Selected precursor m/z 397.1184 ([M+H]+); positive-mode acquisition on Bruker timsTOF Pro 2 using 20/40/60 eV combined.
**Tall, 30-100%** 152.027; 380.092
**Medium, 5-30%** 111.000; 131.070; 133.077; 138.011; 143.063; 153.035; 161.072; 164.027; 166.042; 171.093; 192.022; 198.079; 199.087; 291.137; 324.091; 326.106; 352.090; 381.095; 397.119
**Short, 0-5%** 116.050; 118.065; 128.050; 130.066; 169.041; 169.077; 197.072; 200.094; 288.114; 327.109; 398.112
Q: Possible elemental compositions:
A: C19H17ClN6O2 (+2.5 ppm), C13H18F2N4O8 (+4.7 ppm), C12H13F5N8O2 (+7.5 ppm), C12H22FN6O4PS (-8.5 ppm); 188 CHNOPSFCl formulas within 10 ppm
Q: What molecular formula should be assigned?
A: C19H17ClN6O2
Q: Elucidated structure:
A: Cc1c(C(=O)Nc2ccc3c(c2)N(C(N)=O)CC3)nnn1-c1ccccc1Cl
Q: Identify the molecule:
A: 6-[1-(2-chlorophenyl)-5-methyl-1H-1,2,3-triazole-4-amido]-2,3-dihydro-1H-indole-1-carboxamide
